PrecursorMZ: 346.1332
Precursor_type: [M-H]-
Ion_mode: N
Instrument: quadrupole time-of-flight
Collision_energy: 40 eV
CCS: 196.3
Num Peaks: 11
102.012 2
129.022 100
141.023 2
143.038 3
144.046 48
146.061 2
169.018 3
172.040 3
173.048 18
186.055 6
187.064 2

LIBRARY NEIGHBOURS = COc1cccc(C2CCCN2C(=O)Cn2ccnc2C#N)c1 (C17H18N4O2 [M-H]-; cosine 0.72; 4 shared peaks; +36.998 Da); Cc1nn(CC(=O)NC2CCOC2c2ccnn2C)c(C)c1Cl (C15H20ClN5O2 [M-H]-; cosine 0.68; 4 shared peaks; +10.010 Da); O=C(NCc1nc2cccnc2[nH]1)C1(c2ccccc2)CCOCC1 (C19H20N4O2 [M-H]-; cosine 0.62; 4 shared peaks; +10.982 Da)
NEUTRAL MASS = 347.1401
CANDIDATE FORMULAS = C18H22ClN3O2 (+1.2 ppm), C14H23FN3O4P (-1.6 ppm), C13H23Cl2N7 (+3.7 ppm), C14H15F2N9 (-4.0 ppm), C8H23ClFN9OS (-4.1 ppm); 63 CHNOPSFCl formulas within 10 ppm
FORMULA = C18H22ClN3O2
SMILES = CCOc1ccc(C2CC2NC(=O)Cn2nc(C)c(Cl)c2C)cc1
